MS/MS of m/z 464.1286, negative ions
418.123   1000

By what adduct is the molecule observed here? [M+HCOO]-
Neutral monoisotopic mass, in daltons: 419.1304
Which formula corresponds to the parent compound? C23H21N3O3S
What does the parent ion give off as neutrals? CH2O2 (formic acid from the adduct) to 418.123
Note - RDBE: 15
Compound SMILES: COc1cccc(CCC(=O)Nc2ccc3c(c2)Sc2ncccc2C(=O)N3C)c1
MS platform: Orbitrap ID-X
Which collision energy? NCE 15
